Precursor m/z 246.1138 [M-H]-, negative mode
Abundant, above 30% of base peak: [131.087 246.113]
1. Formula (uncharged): C14H17NO3
2. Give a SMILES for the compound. CCN1C(=O)CC(C(=O)O)C1c1cccc(C)c1
3. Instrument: Bruker timsTOF Pro 2
4. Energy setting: 20 eV
5. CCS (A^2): 165.0
